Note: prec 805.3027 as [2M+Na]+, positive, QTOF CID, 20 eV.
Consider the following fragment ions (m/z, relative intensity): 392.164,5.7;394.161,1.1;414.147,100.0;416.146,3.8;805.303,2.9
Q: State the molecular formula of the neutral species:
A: C19H25N3O4S
